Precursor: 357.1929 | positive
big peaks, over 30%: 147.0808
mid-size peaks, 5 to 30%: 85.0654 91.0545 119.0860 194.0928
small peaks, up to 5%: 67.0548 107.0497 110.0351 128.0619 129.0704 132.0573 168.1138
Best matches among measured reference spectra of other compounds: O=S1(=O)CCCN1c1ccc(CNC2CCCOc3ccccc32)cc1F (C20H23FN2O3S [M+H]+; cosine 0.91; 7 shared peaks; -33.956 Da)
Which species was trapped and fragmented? [M+H]+
Determine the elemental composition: C19H24N4O3
What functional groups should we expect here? urea, benzene ring, pyrazole
SMILES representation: c12cc(CCNC(=O)Nc3cnn(CC4CCCO4)c3)ccc1OCC2
Compound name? 3-[2-(2,3-dihydro-1-benzofuran-5-yl)ethyl]-1-{1-[(oxolan-2-yl)methyl]-1H-pyrazol-4-yl}urea
Instrument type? Bruker timsTOF Pro 2
Energy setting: 40 eV
Collision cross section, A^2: 185.1
